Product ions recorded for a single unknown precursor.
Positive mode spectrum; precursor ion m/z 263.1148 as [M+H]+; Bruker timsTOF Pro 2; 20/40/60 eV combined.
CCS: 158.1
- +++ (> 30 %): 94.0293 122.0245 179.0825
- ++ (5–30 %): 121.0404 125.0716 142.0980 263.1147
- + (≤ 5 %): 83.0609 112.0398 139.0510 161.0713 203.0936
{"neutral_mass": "262.1066", "precursor_ion": "C12H15N4O3+", "fragments": "179.0825 C9H11N2O2+; 142.0980 C6H12N3O+; 122.0245 C6H4NO2+; 121.0404 C6H5N2O+; 94.0293 C5H4NO+", "formula": "C12H14N4O3", "rdbe": "8", "groups": "amide, phenol, pyridine", "name": "3-hydroxy-N-[1-(5-methyl-1,2,4-oxadiazol-3-yl)propyl]pyridine-2-carboxamide", "smiles": "C(=O)(NC(CC)c1noc(C)n1)c1ncccc1O"}
